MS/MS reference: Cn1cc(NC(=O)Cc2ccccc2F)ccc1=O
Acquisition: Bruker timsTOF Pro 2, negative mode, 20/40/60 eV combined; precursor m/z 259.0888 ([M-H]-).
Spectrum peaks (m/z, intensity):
m/z (Th)|RelativeIntensity|Ion
239.0827|100|C14H11N2O2-
109.0464|64|C7H6F-
224.0579|9|C13H8N2O2-
131.0385|5|
154.0664|2|
CCS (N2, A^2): 163.0
